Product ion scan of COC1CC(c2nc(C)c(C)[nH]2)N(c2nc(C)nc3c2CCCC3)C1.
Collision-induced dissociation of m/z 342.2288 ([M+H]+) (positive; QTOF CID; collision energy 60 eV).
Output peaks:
STRONG [over 30%]: 147.0923 | MEDIUM [5 to 30%]: 131.0611 132.0687 176.1189 188.1190 | WEAK [up to 5%]: 78.0351 79.0552 135.0921 145.0770 146.0839 164.1188 204.1139 214.1346
